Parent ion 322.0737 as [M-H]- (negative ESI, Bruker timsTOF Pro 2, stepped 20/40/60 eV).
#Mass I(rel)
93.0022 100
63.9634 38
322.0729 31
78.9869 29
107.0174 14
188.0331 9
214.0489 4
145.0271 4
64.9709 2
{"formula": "C13H16F3NO3S", "name": "N-[1-(ethanesulfonyl)propan-2-yl]-4-(trifluoromethyl)benzamide", "smiles": "C(C)S(=O)(=O)CC(C)NC(=O)c1ccc(C(F)(F)F)cc1"}
